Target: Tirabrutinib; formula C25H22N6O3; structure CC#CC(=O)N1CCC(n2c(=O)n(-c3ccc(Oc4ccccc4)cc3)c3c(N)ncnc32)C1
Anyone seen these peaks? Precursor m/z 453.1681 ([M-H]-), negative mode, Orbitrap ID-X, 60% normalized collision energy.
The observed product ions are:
m/z 318.099 (100) | 150.041 (79) | 316.083 (78) | 241.060 (43) | 219.099 (42) | 291.088 (40) | 248.082 (31) | 242.067 (29).
